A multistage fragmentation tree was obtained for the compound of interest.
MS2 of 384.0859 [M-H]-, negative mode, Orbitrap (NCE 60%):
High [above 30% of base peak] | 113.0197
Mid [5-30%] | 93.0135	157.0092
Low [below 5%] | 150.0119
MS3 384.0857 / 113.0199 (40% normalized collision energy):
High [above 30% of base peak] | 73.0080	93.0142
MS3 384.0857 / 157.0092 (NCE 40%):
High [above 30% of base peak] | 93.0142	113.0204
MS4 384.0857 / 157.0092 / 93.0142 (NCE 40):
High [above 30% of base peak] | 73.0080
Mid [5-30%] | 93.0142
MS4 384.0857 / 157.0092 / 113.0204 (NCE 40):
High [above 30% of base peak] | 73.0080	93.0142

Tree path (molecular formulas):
C18H14F4NO4-, minus C12H11F2NO4 gives C6H3F2-
C18H14F4NO4-, minus C8H12F3NO3 gives C10H2FO-, minus C4O gives C6H2F-
FORMULA: C18H15F4NO4
SMILES: O=C(NCCOCCOC(=O)c1ccc(F)c(F)c1)c1ccc(F)c(F)c1
